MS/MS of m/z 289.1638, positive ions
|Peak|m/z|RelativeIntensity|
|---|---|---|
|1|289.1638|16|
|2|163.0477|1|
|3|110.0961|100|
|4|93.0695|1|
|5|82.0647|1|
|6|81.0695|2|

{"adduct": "[M+H]+", "candidate_formulas": "C13H19F3N4 (+1.2 ppm), C8H17FN10O (-1.9 ppm), C11H16N10 (+2.0 ppm), C14H24O6 (-2.7 ppm), C10H21ClN8 (-4.3 ppm); 7 CHNOPSFCl formulas within 5 ppm", "formula": "C13H19F3N4", "fragments": "110.0961 C7H12N+", "groups": "secondary amine, pyrrolidine, pyrazole, trifluoromethyl", "name": "N-{[1-methyl-3-(trifluoromethyl)-1H-pyrazol-5-yl]methyl}-5-azaspiro[3.4]octan-8-amine", "smiles": "Cn1nc(C(F)(F)F)cc1CNC1CCNC12CCC2", "instrument": "Orbitrap ID-X", "collision_energy": "NCE 20%"}
